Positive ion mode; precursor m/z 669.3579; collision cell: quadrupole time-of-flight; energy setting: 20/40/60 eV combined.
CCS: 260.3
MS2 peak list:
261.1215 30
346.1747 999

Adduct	[2M+Na]+
Formula	C16H25N3O4
Precursor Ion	C32H50N6NaO8+
Smiles	N(C(=O)c1nc(C)oc1C)C(CCCC)C(O)C(=O)NC1CC1
Name	N-cyclopropyl-3-[(2,5-dimethyl-1,3-oxazol-4-yl)formamido]-2-hydroxyheptanamide
